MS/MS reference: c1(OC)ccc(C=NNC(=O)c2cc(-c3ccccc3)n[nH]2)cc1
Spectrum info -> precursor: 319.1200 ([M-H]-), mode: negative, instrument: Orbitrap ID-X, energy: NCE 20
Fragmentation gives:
Mass, I, annotation
41.998, 9, CNO-
65.014, 2, C3HN2-
143.061, 16, C9H7N2-
158.048, 2, C9H6N2O-
170.048, 8, C10H6N2O-
186.066, 93, C10H8N3O-
319.119, 100, C18H15N4O2-
